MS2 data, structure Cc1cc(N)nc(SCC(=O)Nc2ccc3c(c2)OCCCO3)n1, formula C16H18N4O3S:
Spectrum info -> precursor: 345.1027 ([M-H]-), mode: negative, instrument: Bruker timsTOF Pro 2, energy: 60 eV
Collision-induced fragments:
81.046 [22] 106.043 [83] 132.030 [25] 140.027 [39] [C5H6N3S-] 145.039 [100] 145.043 [36]
145.050 [13] 147.046 [31] [C9H7O2-] 159.056 [67] 160.027 [13] 206.094 [13] 212.070 [14]
CCS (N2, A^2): 186.1
